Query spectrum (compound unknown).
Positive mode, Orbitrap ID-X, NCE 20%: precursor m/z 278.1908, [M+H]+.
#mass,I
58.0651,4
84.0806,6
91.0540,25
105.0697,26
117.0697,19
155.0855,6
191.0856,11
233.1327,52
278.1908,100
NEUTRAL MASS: 277.1830
FRAGMENTS: 233.1327 C18H17+; 191.0856 C15H11+; 155.0855 C12H11+; 117.0697 C9H9+; 105.0697 C8H9+; 91.0540 C7H7+; 84.0806 C5H10N+; 58.0651 C3H8N+
DIAGNOSTIC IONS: 91.0540 = benzyl/tropylium, 58.0651 = dimethyliminium
FORMULA: C20H23N
GROUPS: tertiary amine, benzene ring
SMILES: CN(C)CCC=C1c2ccccc2CCc2ccccc21
NAME: amitriptyline
